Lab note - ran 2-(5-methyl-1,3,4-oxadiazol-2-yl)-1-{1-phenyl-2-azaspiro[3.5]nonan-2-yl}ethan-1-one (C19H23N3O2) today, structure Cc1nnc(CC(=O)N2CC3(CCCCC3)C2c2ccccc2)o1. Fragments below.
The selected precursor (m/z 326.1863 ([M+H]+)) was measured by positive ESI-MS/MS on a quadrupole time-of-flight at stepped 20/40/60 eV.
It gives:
DOMINANT: 154.062; 125.035; 142.062. INTERMEDIATE: 117.070; 185.133; 97.040; 91.055; 143.086.
